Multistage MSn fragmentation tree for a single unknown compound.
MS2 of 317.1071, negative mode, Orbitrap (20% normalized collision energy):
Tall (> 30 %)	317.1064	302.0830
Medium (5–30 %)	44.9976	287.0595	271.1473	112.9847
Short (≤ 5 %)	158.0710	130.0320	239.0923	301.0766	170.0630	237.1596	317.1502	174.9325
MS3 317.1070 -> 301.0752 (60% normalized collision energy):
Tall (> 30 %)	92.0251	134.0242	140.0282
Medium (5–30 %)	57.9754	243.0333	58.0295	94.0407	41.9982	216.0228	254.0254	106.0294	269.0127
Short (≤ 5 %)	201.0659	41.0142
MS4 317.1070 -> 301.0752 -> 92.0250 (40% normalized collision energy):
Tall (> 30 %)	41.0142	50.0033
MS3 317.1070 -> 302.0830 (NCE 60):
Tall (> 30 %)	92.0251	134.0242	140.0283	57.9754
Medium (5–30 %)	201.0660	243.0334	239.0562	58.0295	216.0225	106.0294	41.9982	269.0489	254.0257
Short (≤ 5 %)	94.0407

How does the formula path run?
C15H17N4O2S- -(CH4)-> C14H13N4O2S-
C15H17N4O2S- -(CH3)-> C14H14N4O2S-
Q: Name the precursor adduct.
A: [M-H]-
Q: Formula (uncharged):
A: C15H18N4O2S
Q: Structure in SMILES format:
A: COc1ccc(NC(C)=O)cc1Nc1nc(SC)ncc1C
Q: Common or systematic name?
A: N-(4-methoxy-3-{[5-methyl-2-(methylsulfanyl)pyrimidin-4-yl]amino}phenyl)acetamide
